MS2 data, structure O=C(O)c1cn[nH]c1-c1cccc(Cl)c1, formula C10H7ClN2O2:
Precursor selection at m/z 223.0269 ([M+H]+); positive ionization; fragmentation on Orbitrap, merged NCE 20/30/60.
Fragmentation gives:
LARGE (over 30%): [205.0160]
MEDIUM (5 to 30%): [122.9995; 129.0101; 139.0057; 150.0104; 178.0054; 223.0265]
SMALL (up to 5%): [138.0104; 142.0525; 149.0152]
